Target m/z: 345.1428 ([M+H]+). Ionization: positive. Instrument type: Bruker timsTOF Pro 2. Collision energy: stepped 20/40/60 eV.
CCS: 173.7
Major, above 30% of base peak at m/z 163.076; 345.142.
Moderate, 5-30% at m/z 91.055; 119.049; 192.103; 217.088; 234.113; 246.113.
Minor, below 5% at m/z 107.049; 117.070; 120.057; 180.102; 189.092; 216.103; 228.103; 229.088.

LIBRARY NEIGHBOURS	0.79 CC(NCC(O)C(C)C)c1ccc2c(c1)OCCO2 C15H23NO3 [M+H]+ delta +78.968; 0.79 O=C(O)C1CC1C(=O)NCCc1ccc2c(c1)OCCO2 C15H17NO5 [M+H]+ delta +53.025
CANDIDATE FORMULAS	C16H19F3N2O3 (+2.2 ppm), C14H24F3O4P (-2.6 ppm), C9H22F2N8S2 (-6.3 ppm); 72 CHNOPSFCl formulas within 10 ppm
FORMULA	C16H19F3N2O3
FRAGMENTS	246.113 C14H16NO3+, 234.113 C13H16NO3+, 217.088 C13H13O3+, 119.049 C8H7O+, 117.070 C9H9+, 107.049 C7H7O+, 91.055 C7H7+
GROUPS	amide, tertiary amine, benzene ring, trifluoromethyl
SMILES	C1(C(=O)NCCc2ccc3c(c2)OCCO3)CN(CC(F)(F)F)C1
